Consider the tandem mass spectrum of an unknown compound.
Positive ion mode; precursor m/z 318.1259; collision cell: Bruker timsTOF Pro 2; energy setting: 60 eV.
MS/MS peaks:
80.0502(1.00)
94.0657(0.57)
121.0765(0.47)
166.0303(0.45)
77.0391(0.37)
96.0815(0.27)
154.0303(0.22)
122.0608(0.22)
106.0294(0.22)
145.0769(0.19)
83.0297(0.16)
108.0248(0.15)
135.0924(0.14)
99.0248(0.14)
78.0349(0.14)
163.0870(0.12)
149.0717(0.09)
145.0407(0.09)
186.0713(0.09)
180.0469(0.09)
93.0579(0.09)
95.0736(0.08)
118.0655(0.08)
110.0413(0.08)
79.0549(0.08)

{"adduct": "[M+H]+", "neutral_mass": "317.1176", "formula": "C16H16FN3O3", "rdbe": "10", "smiles": "Cc1ncc(C(=O)Nc2cc(C(=O)O)ccc2F)c(C(C)C)n1"}
